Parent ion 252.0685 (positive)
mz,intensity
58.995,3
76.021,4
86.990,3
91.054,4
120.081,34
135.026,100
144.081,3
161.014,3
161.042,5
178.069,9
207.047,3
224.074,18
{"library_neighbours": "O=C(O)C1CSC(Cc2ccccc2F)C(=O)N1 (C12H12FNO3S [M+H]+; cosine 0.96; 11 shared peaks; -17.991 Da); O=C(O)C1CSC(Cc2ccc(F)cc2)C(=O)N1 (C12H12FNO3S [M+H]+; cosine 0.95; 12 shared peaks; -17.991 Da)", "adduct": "[M+H]+", "formula": "C12H13NO3S", "precursor_ion": "C12H14NO3S+", "fragments": "224.074 C11H14NO2S+; 135.026 C8H7S+; 120.081 C8H10N+", "groups": "carboxylic acid, lactam, thioether, benzene ring", "smiles": "O=C(O)C1CSC(Cc2ccccc2)C(=O)N1", "instrument": "Orbitrap ID-X", "collision_energy": "30% (normalized)"}
